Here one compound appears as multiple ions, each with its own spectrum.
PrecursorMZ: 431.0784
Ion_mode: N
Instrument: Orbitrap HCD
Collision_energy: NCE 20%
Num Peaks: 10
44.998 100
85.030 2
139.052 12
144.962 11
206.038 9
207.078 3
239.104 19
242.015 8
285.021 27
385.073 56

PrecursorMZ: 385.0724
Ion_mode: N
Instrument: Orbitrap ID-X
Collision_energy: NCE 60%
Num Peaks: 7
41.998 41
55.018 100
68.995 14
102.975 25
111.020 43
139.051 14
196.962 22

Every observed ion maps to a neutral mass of 386.0802 from 431.0784 as [M+HCOO]-; 386.0797 from 385.0724 as [M-H]-.
Candidate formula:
C17H20Cl2N2O4
For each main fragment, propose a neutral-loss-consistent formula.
from the [M-H]- precursor, 139.051 C6H7N2O2-, 55.018 C3H3O-, 41.998 CNO-
What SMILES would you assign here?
COC(=O)C(C)CNC(=O)C1CCCN1C(=O)c1cc(Cl)cc(Cl)c1
So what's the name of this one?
methyl 3-{[1-(3,5-dichlorobenzoyl)pyrrolidin-2-yl]formamido}-2-methylpropanoate
